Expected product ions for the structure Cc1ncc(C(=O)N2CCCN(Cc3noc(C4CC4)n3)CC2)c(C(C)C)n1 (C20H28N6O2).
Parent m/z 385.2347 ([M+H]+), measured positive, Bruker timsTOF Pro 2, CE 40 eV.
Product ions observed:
strong (30-100%): 232.145; 163.088 | medium (5-30%): 220.145; 145.077 | weak (0-5%): 275.188; 135.093
